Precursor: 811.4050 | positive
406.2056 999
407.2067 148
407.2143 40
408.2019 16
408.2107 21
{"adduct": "[2M+H]+", "neutral_mass": "405.1976", "formula": "C20H25F2N5O2", "instrument": "Bruker timsTOF Pro 2", "collision_energy": "20 eV", "ccs": "276.9"}
